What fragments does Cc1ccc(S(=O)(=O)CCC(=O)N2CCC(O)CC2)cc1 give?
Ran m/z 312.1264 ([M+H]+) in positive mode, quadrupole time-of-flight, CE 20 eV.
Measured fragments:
84.082:26.9 = C5H10N+
102.092:23.5 = C5H12NO+
138.092:25.7 = C8H12NO+
139.022:78.9 = C7H7OS+
156.102:50.3 = C8H14NO2+
205.134:10.1
211.043:45.4 = C10H11O3S+
240.070:2.3 = C11H14NO3S+
294.116:77.2 = C15H20NO3S+
312.127:100.0 = C15H22NO4S+
